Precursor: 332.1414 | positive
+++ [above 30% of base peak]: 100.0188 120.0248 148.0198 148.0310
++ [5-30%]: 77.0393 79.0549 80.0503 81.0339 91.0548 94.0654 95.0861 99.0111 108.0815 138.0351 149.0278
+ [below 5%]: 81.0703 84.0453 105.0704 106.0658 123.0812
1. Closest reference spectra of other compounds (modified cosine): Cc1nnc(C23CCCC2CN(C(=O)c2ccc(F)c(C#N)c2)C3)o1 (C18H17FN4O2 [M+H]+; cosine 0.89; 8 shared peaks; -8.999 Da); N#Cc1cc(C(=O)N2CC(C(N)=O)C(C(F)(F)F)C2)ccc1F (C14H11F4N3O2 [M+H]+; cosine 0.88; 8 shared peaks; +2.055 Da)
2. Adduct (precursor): [M+H]+
3. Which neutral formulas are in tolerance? C17H18FN3O3 (+2.7 ppm), C8H23FN7O2PS (-4.3 ppm), C13H24ClF2NO4 (-6.2 ppm), C11H23ClFN3O5 (+9.4 ppm); 55 CHNOPSFCl formulas within 10 ppm
4. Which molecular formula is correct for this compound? C17H18FN3O3
5. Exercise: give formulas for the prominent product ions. 149.0278 C8H4FNO+, 148.0198 C8H3FNO+, 120.0248 C7H3FN+, 95.0861 C7H11+, 94.0654 C6H8N+
6. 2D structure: O=C1CCC(NC(=O)c2ccc(F)c(C#N)c2)C(C2CCCO2)N1
7. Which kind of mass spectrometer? Bruker timsTOF Pro 2
8. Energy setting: 60 eV
9. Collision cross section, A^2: 187.2
